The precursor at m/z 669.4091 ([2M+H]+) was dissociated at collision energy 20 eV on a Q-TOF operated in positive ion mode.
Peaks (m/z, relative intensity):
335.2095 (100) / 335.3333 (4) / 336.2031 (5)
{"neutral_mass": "334.2005", "formula": "C17H26N4O3", "fragments": "335.2095 C17H27N4O3+"}
